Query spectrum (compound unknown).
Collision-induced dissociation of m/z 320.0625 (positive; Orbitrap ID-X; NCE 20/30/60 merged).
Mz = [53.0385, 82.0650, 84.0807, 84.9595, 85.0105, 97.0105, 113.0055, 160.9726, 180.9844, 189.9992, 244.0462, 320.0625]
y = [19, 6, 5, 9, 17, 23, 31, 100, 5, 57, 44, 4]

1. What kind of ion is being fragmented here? [M+H]+
2. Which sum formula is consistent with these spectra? C12H17NO5S2
3. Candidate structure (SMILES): Cc1ccsc1S(=O)(=O)N1CCC(OCC(=O)O)CC1
